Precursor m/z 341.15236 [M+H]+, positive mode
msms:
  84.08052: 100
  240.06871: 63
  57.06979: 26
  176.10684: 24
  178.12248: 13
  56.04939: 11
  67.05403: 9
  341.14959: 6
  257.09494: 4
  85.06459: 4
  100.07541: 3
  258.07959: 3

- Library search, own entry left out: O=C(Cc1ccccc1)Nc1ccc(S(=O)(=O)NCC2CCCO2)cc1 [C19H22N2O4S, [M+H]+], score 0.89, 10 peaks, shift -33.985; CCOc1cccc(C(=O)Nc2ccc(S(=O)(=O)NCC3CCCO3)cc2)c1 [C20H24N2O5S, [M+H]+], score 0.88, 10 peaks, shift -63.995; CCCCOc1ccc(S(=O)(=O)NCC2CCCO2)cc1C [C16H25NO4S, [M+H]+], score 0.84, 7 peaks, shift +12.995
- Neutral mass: 340.1457
- Composition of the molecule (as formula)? C16H24N2O4S
- Which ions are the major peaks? 240.06871 C11H14NO3S+, 178.12248 C11H16NO+, 176.10684 C11H14NO+, 84.08052 C5H10N+, 57.06979 C4H9+
- SMILES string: CC(C)(C)C(=O)Nc1ccc(S(=O)(=O)NCC2CCCO2)cc1
- Instrument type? Orbitrap ID-X
- Which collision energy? 30% (normalized)
